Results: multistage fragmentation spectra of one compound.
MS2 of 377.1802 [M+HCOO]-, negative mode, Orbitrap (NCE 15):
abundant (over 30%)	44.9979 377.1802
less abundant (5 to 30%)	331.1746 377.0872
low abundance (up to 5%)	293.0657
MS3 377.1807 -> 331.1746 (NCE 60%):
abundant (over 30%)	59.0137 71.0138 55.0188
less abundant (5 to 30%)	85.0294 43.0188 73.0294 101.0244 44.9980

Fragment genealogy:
C17H29O9- -(CH2O2)-> C16H27O7-
- Molecular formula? C16H28O7
- What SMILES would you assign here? CC1(C)OC2(C)CCC1CC2OC1OC(CO)C(O)C(O)C1O
- Name: (1R,4S,6R)-1,3,3-Trimethyl-2-oxabicyclo[2.2.2]oct-6-yl beta-D-glucopyranoside
- Documented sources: Atractylodes lancea, Atractylodes japonica and 2 more
